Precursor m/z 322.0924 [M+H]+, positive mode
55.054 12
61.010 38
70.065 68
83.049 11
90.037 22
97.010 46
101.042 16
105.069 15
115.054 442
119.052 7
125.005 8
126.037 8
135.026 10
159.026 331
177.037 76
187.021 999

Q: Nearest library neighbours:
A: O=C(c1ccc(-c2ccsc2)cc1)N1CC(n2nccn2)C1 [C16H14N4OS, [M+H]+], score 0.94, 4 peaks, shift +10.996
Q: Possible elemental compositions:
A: C16H19NO2S2 (-1.9 ppm), C8H18ClF2N5O2S (+4.2 ppm), C8H13ClFN9O2 (-4.2 ppm); 33 CHNOPSFCl formulas within 5 ppm
Q: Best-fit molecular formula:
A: C16H19NO2S2
Q: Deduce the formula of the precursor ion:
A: C16H20NO2S2+
Q: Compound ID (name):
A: N-[2-hydroxy-4-(methylsulfanyl)butyl]-4-(thiophen-3-yl)benzamide
Q: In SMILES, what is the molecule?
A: CSCCC(O)CNC(=O)c1ccc(-c2ccsc2)cc1
Q: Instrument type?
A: Orbitrap ID-X
Q: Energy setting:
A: NCE 60%
